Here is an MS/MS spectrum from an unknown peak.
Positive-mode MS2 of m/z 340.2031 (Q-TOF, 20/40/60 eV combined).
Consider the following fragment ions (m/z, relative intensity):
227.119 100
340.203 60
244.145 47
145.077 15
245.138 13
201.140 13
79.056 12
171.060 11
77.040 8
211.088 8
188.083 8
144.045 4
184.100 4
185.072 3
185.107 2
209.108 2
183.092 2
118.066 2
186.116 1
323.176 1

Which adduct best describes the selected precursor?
[M+H]+
Neutral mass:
339.1947
What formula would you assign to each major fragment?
244.145 C14H18N3O+; 227.119 C14H15N2O+; 145.077 C9H9N2+
Interpret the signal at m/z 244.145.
C14H18N3O+
From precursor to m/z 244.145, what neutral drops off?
C6H8O
Which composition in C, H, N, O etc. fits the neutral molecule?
C20H25N3O2
Ring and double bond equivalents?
10
Annotation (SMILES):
c1(C(=O)NC2C=CC(CO)C2)cn(-c2ccccc2)nc1C(C)(C)C
